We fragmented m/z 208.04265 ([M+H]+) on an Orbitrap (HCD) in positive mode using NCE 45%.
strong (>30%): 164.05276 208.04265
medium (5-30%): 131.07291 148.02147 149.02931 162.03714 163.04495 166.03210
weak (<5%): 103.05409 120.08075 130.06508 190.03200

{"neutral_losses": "CO2 (carbon dioxide) to 164.05276, CH2O2 (formic acid (or H2O + CO)) to 162.03714", "formula": "C10H9NO2S", "smiles": "Cc1ccc2c(C)c(C(=O)O)sc2n1"}
